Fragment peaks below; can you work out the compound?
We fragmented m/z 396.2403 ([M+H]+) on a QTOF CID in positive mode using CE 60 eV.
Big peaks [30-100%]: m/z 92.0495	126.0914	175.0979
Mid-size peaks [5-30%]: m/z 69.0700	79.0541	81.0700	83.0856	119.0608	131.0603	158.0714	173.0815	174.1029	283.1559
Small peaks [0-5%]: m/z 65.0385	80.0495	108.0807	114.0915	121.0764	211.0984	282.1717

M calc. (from [M+H]+): 396.2403 - 1.0073 = 395.2330 Da
Formula: C22H29N5O2, +2.3 ppm, RDBE 11 (one of 37 candidates at 10 ppm).
My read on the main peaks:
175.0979 C9H11N4+, loss of C13H19NO2
158.0714 C9H8N3+, loss of C13H22N2O2
126.0914 C7H12NO+, loss of C15H18N4O
92.0495 C6H6N+, loss of C16H24N4O2
83.0856 C6H11+, loss of C16H19N5O2
81.0700 C6H9+, loss of C16H21N5O2
69.0700 C5H9+, loss of C17H21N5O2
Substructures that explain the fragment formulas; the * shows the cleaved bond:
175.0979 *Nc1cnn(Cc2ccccn2)c1
158.0714 *c1cnn(Cc2ccccn2)c1
92.0495 *Cc1ccccn1
83.0856 *C1CCC(*)CC1
The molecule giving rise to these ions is O=C(Nc1cnn(Cc2ccccn2)c1)C1CCC(NC(=O)C2CCCC2)CC1 (C22H29N5O2).
Isomeric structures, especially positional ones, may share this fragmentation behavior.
